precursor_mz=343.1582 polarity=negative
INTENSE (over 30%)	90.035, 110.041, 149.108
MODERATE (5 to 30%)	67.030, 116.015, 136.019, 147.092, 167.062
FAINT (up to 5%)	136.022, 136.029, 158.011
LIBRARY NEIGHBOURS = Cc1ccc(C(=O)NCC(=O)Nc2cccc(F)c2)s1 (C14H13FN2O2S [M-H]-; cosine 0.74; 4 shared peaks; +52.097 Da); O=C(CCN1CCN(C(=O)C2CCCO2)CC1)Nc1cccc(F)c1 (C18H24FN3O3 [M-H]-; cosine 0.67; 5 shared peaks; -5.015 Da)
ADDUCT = [M-H]-
NEUTRAL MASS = 344.1649
FORMULA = C18H21FN4O2
SMILES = CNC(=O)c1cc(NC(=O)c2cnn(C3CCCCC3)c2)ccc1F
INSTRUMENT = Bruker timsTOF Pro 2
COLLISION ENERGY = 60 eV
CCS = 196.6
